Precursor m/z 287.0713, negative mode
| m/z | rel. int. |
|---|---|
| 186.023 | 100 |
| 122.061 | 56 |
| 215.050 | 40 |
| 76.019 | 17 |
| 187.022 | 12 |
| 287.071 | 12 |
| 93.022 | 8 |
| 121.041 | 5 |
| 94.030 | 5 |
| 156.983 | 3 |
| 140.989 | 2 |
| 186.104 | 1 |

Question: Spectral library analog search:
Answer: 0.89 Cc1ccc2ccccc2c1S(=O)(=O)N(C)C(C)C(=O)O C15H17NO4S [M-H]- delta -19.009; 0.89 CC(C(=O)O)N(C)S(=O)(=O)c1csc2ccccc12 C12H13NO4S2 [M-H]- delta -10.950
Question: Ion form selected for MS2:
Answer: [M-H]-
Question: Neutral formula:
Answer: C11H16N2O5S
Question: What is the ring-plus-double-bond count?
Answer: 5
Question: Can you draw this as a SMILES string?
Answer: CCOc1ccc(S(=O)(=O)N(C)C(C)C(=O)O)cn1
Question: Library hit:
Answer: 2-(N-methyl-6-ethoxypyridine-3-sulfonamido)propanoic acid
Question: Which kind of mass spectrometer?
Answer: Bruker timsTOF Pro 2
Question: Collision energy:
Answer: 20/40/60 eV combined
Question: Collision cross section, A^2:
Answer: 166.7
